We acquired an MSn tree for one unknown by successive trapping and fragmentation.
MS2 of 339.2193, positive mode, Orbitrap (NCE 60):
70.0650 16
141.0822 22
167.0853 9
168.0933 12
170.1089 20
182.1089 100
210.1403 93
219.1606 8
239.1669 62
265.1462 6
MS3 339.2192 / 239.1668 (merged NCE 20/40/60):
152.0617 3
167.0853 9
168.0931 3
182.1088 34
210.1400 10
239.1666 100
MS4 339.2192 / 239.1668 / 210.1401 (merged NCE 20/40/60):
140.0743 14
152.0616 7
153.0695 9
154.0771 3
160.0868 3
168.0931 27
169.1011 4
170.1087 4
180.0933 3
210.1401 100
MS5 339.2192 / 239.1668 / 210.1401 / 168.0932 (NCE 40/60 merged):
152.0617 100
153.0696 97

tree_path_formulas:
C17H28FN4O2+, minus C5H8O2 gives C12H20FN4+, minus CH3N gives C11H17FN3+, minus C3H6 gives C8H11FN3+
Adduct	[M+H]+
Formula	C17H27FN4O2
Smiles	n1cnc(C(C)C)c(F)c1N(C)CC1CN(C(=O)OC(C)(C)C)C1
